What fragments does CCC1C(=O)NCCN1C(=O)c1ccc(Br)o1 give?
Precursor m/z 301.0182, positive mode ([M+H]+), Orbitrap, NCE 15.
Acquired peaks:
strong (>30%): 215.9653 [C7H7BrNO2+] 273.0233 [C10H14BrN2O2+] 301.0182 [C11H14BrN2O3+]
medium (5-30%): 87.0674 [C4H9NO+]
weak (<5%): 111.0913 [C6H11N2+] 172.9235 [C5H2BrO2+]
